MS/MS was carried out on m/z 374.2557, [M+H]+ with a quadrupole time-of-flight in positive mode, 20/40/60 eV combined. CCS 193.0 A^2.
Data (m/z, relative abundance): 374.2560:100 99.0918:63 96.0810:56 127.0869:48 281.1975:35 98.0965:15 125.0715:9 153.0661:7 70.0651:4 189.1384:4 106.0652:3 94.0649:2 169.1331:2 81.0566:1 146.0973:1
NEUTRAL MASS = 373.2478
PRECURSOR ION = C20H32N5O2+
FRAGMENTS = 127.0869 C6H11N2O+; 99.0918 C5H11N2+; 96.0810 C6H10N+
FORMULA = C20H31N5O2
RDBE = 8
GROUPS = amide, lactam, tertiary amine, pyridine, piperidine, piperazine
SMILES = C(C(=O)N(C)C1CCN(CCc2ccccn2)CC1)N1CCN(C)C(=O)C1
NAME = N-methyl-2-(4-methyl-3-oxopiperazin-1-yl)-N-{1-[2-(pyridin-2-yl)ethyl]piperidin-4-yl}acetamide
